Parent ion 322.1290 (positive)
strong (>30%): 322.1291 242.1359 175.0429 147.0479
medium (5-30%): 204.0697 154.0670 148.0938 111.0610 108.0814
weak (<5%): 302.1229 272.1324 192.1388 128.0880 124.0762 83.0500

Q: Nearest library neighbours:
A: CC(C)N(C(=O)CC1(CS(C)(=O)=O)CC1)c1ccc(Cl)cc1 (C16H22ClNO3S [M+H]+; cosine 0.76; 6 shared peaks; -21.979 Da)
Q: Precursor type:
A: [M+H]+
Q: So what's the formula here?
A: C14H21F2NO3S
Q: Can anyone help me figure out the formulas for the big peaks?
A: 242.1359 C13H18F2NO+, 204.0697 C8H14NO3S+, 175.0429 C7H11O3S+, 148.0938 C7H12F2N+, 147.0479 C6H11O2S+
Q: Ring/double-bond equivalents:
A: 4
Q: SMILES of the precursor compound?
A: CS(=O)(=O)CC1(CC(=O)N2CCC3(C)C(C2)C3(F)F)CC1
Q: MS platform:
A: Bruker timsTOF Pro 2
Q: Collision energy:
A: 20 eV
Q: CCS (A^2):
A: 167.4
